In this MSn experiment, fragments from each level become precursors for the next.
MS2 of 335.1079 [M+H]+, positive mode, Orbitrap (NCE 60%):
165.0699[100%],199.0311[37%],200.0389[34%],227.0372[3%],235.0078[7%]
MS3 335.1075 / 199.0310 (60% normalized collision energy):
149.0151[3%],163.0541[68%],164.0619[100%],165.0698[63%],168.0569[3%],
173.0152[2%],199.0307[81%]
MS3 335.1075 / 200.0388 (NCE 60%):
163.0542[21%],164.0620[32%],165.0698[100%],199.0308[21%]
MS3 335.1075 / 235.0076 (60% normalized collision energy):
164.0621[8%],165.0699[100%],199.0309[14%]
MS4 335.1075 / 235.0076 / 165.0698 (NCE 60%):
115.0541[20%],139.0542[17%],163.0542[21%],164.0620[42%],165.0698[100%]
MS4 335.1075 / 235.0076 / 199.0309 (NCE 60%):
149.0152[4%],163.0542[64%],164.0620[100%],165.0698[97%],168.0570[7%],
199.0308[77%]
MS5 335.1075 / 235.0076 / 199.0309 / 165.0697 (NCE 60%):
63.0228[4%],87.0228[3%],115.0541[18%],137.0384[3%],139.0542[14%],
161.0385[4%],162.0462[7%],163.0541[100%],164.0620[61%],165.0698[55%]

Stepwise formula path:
C18H21Cl2N2+, minus C5H13ClN2 gives C13H8Cl+
C18H21Cl2N2+, minus C5H12ClN2 gives C13H9Cl+
C18H21Cl2N2+, minus C5H12N2 gives C13H9Cl2+, minus Cl2 gives C13H9+
C18H21Cl2N2+, minus C5H12N2 gives C13H9Cl2+, minus ClH gives C13H8Cl+
What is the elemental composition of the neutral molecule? C18H20Cl2N2. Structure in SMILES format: CN1CCN(C(c2cccc(Cl)c2)c2ccccc2Cl)CC1.
